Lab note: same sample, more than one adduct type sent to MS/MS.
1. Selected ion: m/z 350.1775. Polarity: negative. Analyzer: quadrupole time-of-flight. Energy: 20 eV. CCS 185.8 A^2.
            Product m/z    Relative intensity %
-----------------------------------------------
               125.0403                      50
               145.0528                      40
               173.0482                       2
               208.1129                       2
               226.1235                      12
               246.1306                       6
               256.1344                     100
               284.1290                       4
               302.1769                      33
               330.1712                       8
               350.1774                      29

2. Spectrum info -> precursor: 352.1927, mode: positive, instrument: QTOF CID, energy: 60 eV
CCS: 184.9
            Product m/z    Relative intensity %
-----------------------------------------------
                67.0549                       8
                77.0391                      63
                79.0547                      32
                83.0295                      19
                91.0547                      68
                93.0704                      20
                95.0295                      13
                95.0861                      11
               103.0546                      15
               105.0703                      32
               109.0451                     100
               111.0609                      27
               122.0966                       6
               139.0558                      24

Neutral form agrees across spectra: 351.1848 from 350.1775 as [M-H]-, 351.1854 from 352.1927 as [M+H]+.
Molecular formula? C19H26FNO4. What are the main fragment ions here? from the [M+H]+ precursor, 109.0451 C7H6F+, 105.0703 C8H9+, 91.0547 C7H7+, 79.0547 C6H7+, 77.0391 C6H5+. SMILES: CCOC1CC(NC(=O)COc2cc(C)ccc2F)C12CCOCC2.
